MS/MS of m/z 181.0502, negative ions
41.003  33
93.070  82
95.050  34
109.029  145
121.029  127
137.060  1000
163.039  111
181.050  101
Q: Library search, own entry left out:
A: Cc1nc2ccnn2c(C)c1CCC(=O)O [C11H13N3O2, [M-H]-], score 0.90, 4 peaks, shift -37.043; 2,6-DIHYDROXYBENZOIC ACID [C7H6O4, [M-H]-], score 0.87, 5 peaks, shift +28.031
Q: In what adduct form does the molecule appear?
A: [M-H]-
Q: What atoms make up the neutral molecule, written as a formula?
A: C9H10O4
Q: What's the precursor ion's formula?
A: C9H9O4-
Q: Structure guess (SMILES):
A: O=C(O)CCc1ccc(O)cc1O
Q: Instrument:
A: Orbitrap ID-X
Q: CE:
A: NCE 30%
